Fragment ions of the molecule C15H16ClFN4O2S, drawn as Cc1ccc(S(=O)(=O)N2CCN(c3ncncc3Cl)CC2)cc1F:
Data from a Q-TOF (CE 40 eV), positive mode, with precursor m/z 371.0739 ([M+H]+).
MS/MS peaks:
strong (>30%): 143.025 163.098 130.017 142.017 371.074 156.033 122.072 197.060
CCS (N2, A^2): 180.1
